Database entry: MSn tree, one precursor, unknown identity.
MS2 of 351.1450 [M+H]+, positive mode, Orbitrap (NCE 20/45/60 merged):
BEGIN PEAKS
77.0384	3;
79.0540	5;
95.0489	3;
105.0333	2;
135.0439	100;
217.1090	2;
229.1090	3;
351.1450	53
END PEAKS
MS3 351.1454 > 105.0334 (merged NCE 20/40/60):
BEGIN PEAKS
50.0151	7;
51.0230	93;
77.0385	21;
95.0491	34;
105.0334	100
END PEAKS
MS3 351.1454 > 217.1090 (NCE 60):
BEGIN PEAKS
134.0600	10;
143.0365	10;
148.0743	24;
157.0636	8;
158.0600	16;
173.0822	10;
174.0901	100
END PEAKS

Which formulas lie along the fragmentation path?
C19H19N4O3+ -(C12H14N4O2)-> C7H5O+
C19H19N4O3+ -(C8H6O2)-> C11H13N4O+
{"formula": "C19H18N4O3", "class": "Diazines / Pyrimidines and pyrimidine derivatives", "smiles": "COc1cccc(-c2cc(NCc3ccc4c(c3)OCO4)nc(N)n2)c1"}
